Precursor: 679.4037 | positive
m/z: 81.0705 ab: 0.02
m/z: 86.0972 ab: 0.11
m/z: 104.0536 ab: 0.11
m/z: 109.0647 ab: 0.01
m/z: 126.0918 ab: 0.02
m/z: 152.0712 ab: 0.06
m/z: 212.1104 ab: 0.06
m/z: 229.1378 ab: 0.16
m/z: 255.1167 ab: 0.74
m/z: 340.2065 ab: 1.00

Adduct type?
[2M+H]+
Candidate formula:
C17H29N3O2S
Structural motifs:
amide, urea, thioether
Identify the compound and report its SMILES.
O=C(NC1CCCC1)NC1CCC(C(=O)N2CCSCC2)CC1
Which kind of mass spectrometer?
Bruker timsTOF Pro 2
CE:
20/40/60 eV combined
CCS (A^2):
276.5
